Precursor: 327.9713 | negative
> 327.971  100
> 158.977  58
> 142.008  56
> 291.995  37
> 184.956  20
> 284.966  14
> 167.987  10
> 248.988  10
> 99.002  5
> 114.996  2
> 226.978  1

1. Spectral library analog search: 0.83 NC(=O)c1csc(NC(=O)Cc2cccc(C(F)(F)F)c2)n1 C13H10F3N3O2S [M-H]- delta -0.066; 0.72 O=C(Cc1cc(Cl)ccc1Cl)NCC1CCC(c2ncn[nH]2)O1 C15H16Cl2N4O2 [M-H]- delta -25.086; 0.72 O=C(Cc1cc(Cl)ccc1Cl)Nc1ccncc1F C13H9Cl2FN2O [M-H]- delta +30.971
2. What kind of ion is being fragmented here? [M-H]-
3. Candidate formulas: C12H9Cl2N3O2S (-2.1 ppm), C8H12NO7PS2 (-2.1 ppm), C12H8ClNO6S (+7.6 ppm), C6H11Cl2F2N3O4S (-9.0 ppm); 75 CHNOPSFCl formulas within 10 ppm
4. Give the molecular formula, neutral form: C12H9Cl2N3O2S
5. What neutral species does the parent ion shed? ClH (hydrogen chloride) to 291.995, CHNO (isocyanic acid) to 284.966
6. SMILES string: NC(=O)c1csc(NC(=O)Cc2cccc(Cl)c2Cl)n1
7. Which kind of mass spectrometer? Bruker timsTOF Pro 2
8. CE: 20 eV
9. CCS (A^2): 184.7
